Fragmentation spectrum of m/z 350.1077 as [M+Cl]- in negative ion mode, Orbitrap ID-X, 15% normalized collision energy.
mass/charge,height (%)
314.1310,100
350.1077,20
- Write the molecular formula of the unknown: C17H18FN3O2
- Precursor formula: C17H18ClFN3O2-
- Structure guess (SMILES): NC(=O)C1(NC(=O)c2cnc3ccc(F)cc3c2)CCCCC1
